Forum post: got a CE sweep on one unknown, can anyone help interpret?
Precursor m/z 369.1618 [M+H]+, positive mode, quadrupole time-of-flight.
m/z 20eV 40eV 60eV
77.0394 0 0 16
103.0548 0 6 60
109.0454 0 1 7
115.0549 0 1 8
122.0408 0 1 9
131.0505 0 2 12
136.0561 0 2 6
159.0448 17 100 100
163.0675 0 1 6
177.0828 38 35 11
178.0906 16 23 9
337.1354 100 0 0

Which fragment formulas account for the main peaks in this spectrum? 337.1354 C20H18FN2O2+; 178.0906 C10H11FN2+; 177.0828 C10H10FN2+; 103.0548 C8H7+. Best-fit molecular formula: C21H21FN2O3. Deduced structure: COCc1c(C(=O)N2CCN(c3ccccc3F)CC2)oc2ccccc12.
